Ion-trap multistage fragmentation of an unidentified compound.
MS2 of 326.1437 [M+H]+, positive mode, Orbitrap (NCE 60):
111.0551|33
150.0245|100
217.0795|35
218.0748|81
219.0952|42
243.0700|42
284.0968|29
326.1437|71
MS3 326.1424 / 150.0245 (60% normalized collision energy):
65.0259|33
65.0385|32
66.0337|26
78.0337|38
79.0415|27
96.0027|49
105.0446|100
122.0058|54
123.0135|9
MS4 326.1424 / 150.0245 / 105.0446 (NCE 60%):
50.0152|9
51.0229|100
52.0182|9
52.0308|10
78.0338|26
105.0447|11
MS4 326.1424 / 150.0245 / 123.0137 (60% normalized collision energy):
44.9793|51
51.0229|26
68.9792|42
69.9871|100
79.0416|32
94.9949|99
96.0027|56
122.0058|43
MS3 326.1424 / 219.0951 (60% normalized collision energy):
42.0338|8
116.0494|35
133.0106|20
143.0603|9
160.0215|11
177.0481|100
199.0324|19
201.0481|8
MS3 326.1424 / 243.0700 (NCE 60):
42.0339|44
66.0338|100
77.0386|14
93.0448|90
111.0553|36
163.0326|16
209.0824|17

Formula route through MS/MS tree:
C17H20N5S+, minus C10H14N3 gives C7H6N2S+, minus CHS gives C6H5N2+
C17H20N5S+, minus C10H14N3 gives C7H6N2S+, minus CHN gives C6H5NS+
C17H20N5S+, minus C5H5N3 gives C12H15N2S+
1. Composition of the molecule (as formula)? C17H19N5S
2. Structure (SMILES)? Cc1nc(NCc2cnccn2)c2c3c(sc2n1)CC(C)CC3
